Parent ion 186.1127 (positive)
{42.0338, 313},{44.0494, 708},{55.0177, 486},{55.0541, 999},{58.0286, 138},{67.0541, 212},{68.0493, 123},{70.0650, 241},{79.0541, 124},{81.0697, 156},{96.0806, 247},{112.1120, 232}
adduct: [M+H]+
candidate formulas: C9H15NO3 (+1.2 ppm)
formula: C9H15NO3
fragments: 55.0541 C4H7+; 55.0177 C3H3O+; 44.0494 C2H6N+
rdbe: 3
smiles: O=C(O)CN1CCCCCCC1=O
name: 2-(2-oxoazocan-1-yl)acetic acid
instrument: Orbitrap ID-X
collision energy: NCE 60%
